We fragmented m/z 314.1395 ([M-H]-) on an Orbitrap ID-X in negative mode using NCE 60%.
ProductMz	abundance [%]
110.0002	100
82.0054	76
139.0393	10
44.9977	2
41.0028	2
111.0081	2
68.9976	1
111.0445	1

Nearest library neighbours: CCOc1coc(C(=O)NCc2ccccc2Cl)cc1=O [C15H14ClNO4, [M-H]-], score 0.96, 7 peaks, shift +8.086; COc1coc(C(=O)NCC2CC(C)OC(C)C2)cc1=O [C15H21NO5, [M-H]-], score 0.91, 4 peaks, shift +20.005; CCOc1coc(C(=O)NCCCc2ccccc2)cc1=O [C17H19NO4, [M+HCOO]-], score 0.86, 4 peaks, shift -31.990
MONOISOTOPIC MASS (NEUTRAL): 315.1471
Formula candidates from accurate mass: C18H21NO4 (-0.9 ppm), C9H23FN5O4P (-1.2 ppm), C12H27Cl2N3O2 (-4.0 ppm), C15H22FNO5 (-4.5 ppm), C8H23Cl2N9 (+4.5 ppm); 19 CHNOPSFCl formulas within 5 ppm
Based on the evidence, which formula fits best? C18H21NO4
Molecular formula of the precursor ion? C18H20NO4-
What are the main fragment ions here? 82.0054 C4H2O2-
m/z 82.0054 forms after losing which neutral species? C14H18NO2
Predicted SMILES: CCCCc1ccc(NC(=O)c2cc(=O)c(OCC)co2)cc1
